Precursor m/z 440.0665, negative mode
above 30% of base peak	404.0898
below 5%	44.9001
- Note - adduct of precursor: [M+Cl]-
- Which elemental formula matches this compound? C16H18F3N3O4S
- Molecular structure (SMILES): O=S(=O)(Nc1cnn(CC2CCCCO2)c1)c1ccc(OC(F)(F)F)cc1
- MS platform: Orbitrap ID-X
- CE: NCE 15
